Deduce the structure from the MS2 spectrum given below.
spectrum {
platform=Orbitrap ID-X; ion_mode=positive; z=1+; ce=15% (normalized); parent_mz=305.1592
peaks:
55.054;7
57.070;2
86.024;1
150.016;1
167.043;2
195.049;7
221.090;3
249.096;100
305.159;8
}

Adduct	[M+H]+
Fragments	249.096 C9H12F3N4O+, 195.049 C5H6F3N4O+, 55.054 C4H7+
Formula	C13H19F3N4O
Groups	amide; trifluoromethyl
Smiles	CC(C)(C)n1cc(C(=O)N(CC(F)(F)F)C2CCC2)nn1
Name	1-tert-butyl-N-cyclobutyl-N-(2,2,2-trifluoroethyl)-1H-1,2,3-triazole-4-carboxamide
